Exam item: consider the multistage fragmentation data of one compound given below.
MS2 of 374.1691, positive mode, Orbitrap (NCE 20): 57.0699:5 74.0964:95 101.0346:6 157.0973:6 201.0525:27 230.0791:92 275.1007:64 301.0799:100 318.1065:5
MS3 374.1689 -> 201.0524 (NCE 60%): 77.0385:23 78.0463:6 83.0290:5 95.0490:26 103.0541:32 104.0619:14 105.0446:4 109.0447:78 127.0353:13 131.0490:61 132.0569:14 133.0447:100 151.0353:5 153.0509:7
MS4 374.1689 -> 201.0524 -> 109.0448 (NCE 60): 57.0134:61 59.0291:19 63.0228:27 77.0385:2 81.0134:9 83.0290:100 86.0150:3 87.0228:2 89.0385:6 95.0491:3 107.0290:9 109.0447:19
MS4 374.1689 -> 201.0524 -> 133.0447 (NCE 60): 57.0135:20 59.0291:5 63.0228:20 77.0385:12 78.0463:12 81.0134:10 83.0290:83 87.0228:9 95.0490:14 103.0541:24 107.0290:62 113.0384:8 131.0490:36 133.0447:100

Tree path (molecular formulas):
C17H23F3N3O3+ -(C7H15N3O2)-> C10H8F3O+
Identify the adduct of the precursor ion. [M+H]+
State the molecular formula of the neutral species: C17H22F3N3O3
Resolved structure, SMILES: CC(C)(C)NC(=O)NC(=O)CNC1Cc2ccccc2OC1C(F)(F)F
